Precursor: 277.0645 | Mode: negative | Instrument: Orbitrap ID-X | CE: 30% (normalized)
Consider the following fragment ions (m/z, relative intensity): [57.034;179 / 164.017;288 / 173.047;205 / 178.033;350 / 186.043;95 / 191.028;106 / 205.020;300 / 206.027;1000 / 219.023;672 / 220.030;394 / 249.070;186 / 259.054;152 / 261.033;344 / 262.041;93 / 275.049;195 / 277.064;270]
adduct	[M-H]-
precursor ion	C13H13N2O3S-
formula	C13H14N2O3S
rdbe	8
smiles	CC1(O)CN(C(=O)c2ccc3c(c2)NC(=O)CS3)C1
